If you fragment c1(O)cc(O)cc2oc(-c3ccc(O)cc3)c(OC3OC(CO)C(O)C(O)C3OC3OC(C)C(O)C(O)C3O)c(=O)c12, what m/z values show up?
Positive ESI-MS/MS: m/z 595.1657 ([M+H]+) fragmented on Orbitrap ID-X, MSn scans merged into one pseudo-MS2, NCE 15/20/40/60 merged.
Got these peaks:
mz & abundance & annotation \\
449.1078 & 0.07 & C21H21O11+ \\
287.0552 & 1.00 & C15H11O6+ \\
213.0547 & 0.04 &  \\
165.0182 & 0.04 & C8H5O4+ \\
157.0647 & 0.03 &  \\
153.0181 & 0.20 & C7H5O4+ \\
147.0649 & 0.02 & C6H11O4+ \\
147.0439 & 0.02 &  \\
137.0232 & 0.03 & C7H5O3+ \\
129.0543 & 0.04 & C6H9O3+ \\
121.0283 & 0.11 & C7H5O2+ \\
107.0490 & 0.03 &  \\
85.0280 & 0.09 & C4H5O2+ \\
71.0488 & 0.06 & C4H7O+ \\
68.9970 & 0.07 & C3HO2+ \\
